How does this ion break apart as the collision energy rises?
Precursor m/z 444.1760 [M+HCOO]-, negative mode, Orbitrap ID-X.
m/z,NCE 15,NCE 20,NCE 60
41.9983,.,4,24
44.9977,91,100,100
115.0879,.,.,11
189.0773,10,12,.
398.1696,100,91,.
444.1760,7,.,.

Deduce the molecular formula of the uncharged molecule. C19H24F3N3O3
Compound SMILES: CC(C)N(CC(N)=O)C(=O)C1CCN(C(=O)c2ccc(C(F)(F)F)cc2)CC1
